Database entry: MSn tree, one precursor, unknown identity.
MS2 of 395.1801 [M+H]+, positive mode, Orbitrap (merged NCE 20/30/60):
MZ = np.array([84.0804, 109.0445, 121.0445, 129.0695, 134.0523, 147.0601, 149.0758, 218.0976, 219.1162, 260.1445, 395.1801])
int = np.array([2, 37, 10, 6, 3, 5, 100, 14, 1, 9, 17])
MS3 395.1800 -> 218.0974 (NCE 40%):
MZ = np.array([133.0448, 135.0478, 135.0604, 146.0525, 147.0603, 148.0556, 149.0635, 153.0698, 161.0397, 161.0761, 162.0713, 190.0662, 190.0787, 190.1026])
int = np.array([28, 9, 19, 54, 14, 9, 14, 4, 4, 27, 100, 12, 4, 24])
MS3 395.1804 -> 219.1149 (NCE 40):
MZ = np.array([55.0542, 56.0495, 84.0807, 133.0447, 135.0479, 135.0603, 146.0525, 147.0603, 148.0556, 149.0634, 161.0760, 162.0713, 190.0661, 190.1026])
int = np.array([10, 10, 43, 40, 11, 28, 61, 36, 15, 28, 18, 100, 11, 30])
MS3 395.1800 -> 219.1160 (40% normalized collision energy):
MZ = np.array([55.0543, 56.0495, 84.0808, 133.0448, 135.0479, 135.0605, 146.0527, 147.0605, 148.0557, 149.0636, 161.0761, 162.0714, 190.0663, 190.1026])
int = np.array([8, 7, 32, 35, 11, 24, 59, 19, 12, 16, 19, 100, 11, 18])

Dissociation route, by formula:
C20H28FN2O3S+ -(C7H15NO2S)-> C13H13FNO+
C20H28FN2O3S+ -(C11H9FO)-> C9H19N2O2S+
Formula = C20H27FN2O3S
Smiles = O=C(N1CCC(N2CCS(=O)(=O)CC2)CC1)C1(c2cccc(F)c2)CCC1
